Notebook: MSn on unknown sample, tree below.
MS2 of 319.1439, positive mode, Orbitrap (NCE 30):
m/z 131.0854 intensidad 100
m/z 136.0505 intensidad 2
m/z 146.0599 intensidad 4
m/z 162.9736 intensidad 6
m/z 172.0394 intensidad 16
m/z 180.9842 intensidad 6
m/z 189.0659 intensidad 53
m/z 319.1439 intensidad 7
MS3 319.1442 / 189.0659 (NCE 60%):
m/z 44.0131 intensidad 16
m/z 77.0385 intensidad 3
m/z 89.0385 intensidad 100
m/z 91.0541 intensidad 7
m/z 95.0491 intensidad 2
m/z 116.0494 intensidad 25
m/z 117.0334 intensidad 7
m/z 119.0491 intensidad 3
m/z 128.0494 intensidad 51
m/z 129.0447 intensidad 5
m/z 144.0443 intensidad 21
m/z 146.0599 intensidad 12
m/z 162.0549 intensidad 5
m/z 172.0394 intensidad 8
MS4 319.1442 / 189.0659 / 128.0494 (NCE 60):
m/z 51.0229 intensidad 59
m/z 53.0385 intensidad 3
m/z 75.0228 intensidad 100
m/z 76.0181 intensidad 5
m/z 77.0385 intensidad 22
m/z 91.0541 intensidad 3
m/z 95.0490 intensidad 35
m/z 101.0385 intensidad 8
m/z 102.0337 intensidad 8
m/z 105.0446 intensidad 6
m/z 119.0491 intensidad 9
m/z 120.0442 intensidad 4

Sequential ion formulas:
C20H19N2O2+, minus C10H10 gives C10H9N2O2+, minus CH3NO2 gives C9H6N+
Fragmented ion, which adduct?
[M+H]+
Neutral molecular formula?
C20H18N2O2
Tentative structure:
CC1Cc2ccccc2C1NC(=O)c1c[nH]c(=O)c2ccccc12
